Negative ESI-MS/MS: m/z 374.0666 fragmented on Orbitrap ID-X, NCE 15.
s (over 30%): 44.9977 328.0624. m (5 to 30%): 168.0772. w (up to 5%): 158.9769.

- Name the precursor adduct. [M+HCOO]-
- State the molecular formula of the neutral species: C14H17Cl2N3O2
- Annotated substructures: lactam, urea, benzene ring, piperazine, aryl chloride
- Deduced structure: CC(Cc1ccc(Cl)cc1Cl)NC(=O)N1CCNC(=O)C1
